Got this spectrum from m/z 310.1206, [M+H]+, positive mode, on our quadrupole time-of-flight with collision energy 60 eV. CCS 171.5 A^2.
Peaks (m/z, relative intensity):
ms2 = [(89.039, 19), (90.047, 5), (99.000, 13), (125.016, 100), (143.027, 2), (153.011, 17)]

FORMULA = C16H20ClNO3
SMILES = Cc1cc(Cl)cc(C(=O)N2CCCC(CCC(=O)O)C2)c1
